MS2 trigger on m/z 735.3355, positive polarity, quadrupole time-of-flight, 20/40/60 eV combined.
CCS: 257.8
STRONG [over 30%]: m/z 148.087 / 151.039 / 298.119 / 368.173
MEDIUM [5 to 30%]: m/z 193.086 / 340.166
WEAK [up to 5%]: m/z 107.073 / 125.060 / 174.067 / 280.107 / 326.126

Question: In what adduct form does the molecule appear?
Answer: [2M+H]+
Question: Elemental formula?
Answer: C19H21N5O3
Question: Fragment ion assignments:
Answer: 368.173 C19H22N5O3+; 326.126 C16H16N5O3+; 193.086 C11H13O3+; 151.039 C8H7O3+; 125.060 C7H9O2+
Question: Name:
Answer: 4-methoxy-N-[2-methyl-5-(1H-1,2,3,4-tetrazol-1-yl)phenyl]-2-(propan-2-yloxy)benzamide
Question: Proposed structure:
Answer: COc1ccc(C(=O)Nc2cc(-n3cnnn3)ccc2C)c(OC(C)C)c1
